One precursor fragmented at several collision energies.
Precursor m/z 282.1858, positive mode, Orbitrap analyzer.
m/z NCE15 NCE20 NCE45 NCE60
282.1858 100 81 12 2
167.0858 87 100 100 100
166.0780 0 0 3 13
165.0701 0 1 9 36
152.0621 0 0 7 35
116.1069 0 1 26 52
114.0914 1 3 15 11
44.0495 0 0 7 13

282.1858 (C19H24NO+) dominates at low energy and 167.0858 (C13H11+) at high energy.
1. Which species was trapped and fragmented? [M+H]+
2. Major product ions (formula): 167.0858 C13H11+, 166.0780 C13H10+, 165.0701 C13H9+, 116.1069 C6H14NO+, 114.0914 C6H12NO+, 44.0495 C2H6N+
3. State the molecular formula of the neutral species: C19H23NO
4. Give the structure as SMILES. c1cccc(C(OC2CCN(C)CC2)c2ccccc2)c1
5. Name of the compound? diphenylpyraline
